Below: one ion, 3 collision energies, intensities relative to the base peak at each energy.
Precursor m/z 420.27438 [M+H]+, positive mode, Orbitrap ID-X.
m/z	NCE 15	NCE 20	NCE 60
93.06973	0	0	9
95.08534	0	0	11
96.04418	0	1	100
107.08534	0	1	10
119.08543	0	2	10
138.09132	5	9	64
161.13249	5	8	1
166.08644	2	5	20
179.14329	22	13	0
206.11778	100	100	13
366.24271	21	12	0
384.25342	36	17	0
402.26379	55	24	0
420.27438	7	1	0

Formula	C24H37NO5
Class	Cytochalasans / Aspochalasins
Smiles	CC1=CC2C=C(C)C(C)C3C(CC(C)C)NC(=O)C23C(=O)CC(O)C(O)C(O)CC1
